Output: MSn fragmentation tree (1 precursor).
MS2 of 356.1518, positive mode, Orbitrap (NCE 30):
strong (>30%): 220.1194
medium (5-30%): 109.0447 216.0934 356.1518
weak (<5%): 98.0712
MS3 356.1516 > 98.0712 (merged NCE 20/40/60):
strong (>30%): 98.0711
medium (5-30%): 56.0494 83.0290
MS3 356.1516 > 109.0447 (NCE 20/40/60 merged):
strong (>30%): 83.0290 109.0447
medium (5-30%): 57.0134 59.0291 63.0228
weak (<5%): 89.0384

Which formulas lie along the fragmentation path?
C18H19FN5O2+ -(C14H11FN2O2)-> C4H8N3+
C18H19FN5O2+ -(C11H13N5O2)-> C7H6F+
Adduct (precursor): [M+H]+. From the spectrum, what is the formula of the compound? C18H18FN5O2. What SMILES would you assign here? Cc1cc(NC(=O)Cc2ccc(F)cc2)n(-c2nc(=O)c(C)c(C)[nH]2)n1.
